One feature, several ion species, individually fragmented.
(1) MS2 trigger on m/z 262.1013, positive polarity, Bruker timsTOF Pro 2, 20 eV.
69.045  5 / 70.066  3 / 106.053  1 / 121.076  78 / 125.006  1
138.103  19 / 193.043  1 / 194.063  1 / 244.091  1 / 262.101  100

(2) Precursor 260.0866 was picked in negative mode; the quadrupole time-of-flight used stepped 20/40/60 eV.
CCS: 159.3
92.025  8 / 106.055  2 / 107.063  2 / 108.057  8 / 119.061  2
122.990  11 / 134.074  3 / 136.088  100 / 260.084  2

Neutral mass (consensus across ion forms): 261.0940 from 262.1013 as [M+H]+; 261.0939 from 260.0866 as [M-H]-
FORMULA	C13H15N3OS
FRAGMENTS	from the [M+H]+ precursor, 138.103 C7H12N3+; 121.076 C7H9N2+; 69.045 C3H5N2+
SMILES	c1(C2CCCN2C(=O)Cc2cccs2)ncc[nH]1
